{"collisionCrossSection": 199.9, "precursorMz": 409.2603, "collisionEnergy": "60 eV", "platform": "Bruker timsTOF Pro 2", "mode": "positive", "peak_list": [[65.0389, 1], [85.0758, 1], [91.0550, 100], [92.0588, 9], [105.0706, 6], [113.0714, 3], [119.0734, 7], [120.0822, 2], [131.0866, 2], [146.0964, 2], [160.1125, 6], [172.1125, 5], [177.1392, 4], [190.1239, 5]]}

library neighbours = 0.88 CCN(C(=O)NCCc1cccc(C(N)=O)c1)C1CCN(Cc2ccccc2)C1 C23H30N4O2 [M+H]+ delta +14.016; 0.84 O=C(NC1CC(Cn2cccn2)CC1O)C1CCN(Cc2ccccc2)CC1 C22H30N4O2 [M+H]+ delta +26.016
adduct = [M+H]+
formula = C24H32N4O2
fragments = 190.1239 C12H16NO+, 177.1392 C11H17N2+, 172.1125 C12H14N+, 160.1125 C11H14N+, 119.0734 C8H9N+, 105.0706 C8H9+, 91.0550 C7H7+
smiles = c1ccc(CN2CCC(NC(=O)NCc3ccc(CN4CCC(O)C4)cc3)C2)cc1
